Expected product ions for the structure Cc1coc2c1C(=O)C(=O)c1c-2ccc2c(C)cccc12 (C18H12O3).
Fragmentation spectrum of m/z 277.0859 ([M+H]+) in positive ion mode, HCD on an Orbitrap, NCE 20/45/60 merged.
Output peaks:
178.078,100; 193.101,34; 202.078,9; 203.086,8; 221.097,10; 234.068,9; 249.091,43; 277.087,85
